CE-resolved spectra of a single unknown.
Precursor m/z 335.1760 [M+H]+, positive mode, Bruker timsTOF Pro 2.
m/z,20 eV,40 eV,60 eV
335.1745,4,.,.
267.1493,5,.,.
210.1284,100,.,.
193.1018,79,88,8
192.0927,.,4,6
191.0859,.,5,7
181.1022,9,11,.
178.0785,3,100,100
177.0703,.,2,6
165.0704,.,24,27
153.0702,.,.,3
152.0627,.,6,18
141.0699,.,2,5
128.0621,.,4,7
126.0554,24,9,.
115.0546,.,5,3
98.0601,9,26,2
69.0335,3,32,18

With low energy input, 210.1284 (C15H16N+) is the prominent product ion; with high energy input, 178.0785 (C14H10+) is.
Main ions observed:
210.1284 C15H16N+, 193.1018 C15H13+, 181.1022 C14H13+, 178.0785 C14H10+, 165.0704 C13H9+, 152.0627 C12H8+, 126.0554 C6H8NO2+, 98.0601 C5H8NO+
What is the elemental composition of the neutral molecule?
C21H22N2O2
Compound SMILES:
O=C(NCC(=O)N1CC=C(c2cccc3ccccc23)CC1)C1CC1
